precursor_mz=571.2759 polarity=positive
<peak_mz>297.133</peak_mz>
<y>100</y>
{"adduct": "[2M+Na]+", "neutral_mass": "274.1430", "formula": "C14H18N4O2", "instrument": "Bruker timsTOF Pro 2", "collision_energy": "stepped 20/40/60 eV", "ccs": "234.3"}
